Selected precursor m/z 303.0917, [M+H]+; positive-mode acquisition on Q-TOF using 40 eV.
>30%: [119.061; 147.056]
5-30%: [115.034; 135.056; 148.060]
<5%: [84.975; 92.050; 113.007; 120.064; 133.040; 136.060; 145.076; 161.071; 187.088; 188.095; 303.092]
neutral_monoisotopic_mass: 302.0837. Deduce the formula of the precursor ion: C14H15N4O2S+. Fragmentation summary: 147.056 C8H7N2O+, 135.056 C7H7N2O+, 119.061 C7H7N2+. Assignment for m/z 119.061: C7H7N2+. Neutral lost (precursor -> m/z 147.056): C6H8N2OS. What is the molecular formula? C14H14N4O2S. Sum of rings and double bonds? 10. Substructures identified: amide; lactam; benzene ring. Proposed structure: CCc1nnsc1C(=O)N1CCC(=O)Nc2ccccc21.
